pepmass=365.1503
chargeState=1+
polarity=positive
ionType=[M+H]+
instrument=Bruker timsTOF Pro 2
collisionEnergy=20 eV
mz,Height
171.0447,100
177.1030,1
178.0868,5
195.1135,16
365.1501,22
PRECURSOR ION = C21H21N2O4+
FRAGMENTS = 195.1135 C10H15N2O2+, 178.0868 C10H12NO2+, 171.0447 C11H7O2+
FORMULA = C21H20N2O4
GROUPS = amide, phenol, benzene ring, piperidine, furan
SMILES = O=C(NC1CCN(C(=O)c2ccco2)CC1)c1cc2ccccc2cc1O
